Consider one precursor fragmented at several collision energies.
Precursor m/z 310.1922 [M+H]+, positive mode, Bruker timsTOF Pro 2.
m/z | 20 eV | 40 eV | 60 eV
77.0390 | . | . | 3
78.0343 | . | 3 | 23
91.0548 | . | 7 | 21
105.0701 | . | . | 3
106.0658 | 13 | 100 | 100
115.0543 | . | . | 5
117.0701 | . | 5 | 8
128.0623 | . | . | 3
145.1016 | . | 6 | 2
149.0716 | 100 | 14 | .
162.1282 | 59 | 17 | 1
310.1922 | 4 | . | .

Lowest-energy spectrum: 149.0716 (C8H9N2O+) on top. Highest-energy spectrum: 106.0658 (C7H8N+) on top.
fragments	162.1282 C11H16N+, 149.0716 C8H9N2O+, 106.0658 C7H8N+, 91.0548 C7H7+, 78.0343 C5H4N+
formula	C19H23N3O
smiles	c1cccc(CC2CCN(C(=O)NC(C)c3ccccn3)C2)c1
